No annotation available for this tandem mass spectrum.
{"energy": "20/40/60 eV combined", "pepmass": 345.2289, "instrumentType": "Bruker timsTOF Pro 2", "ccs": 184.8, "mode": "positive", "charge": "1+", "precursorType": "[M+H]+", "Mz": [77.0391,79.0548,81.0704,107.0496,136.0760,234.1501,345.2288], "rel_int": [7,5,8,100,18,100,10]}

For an [M+H]+ ion, the uncharged species has mass 345.2289 - 1.0073 = 344.2216 Da.
Elemental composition C19H28N4O2 (+1.2 ppm, RDBE 8), picked from 23 formulas within 10 ppm.
MS2 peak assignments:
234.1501 C14H20NO2+, loss of C5H9N3
136.0760 C8H10NO+, loss of C11H19N3O
107.0496 C7H7O+, loss of C12H22N4O
81.0704 C6H9+, loss of C13H20N4O2
77.0391 C6H5+, loss of C13H24N4O2; phenyl
The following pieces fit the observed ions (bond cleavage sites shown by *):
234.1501 *CN(Cc1cccc(O)c1)C1CCC(O)CC1
136.0760 *CN(*)Cc1cccc(O)c1
107.0496 *Cc1cccc(O)c1
81.0704 *C1CCC(*)CC1
Record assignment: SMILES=CCc1nnc(CN(Cc2cccc(O)c2)C2CCC(O)CC2)n1C; formula=C19H28N4O2
